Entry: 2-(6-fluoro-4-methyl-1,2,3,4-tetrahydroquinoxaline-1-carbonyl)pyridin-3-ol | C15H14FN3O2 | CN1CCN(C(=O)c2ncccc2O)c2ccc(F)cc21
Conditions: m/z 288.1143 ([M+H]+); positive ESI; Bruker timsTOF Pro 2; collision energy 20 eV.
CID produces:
m/z;abundance;assignment
94.0288;4;C5H4NO+
122.0240;16;C6H4NO2+
152.0752;3;C8H9FN2+
165.0829;3;C9H10FN2+
166.0908;17;C9H11FN2+
167.0987;100;C9H12FN2+
268.1073;3;C15H14N3O2+
288.1147;34;C15H15FN3O2+
Collision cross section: 159.4
